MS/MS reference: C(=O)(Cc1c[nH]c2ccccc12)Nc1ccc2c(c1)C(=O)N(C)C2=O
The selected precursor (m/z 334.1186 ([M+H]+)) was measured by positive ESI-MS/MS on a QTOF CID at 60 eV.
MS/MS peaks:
Peak m/z	77.0389	103.0550	117.0574	128.0501	130.0658
RA	10	27	5	5	100
annotation	C6H5+	-	C8H7N+	C9H6N+	C9H8N+
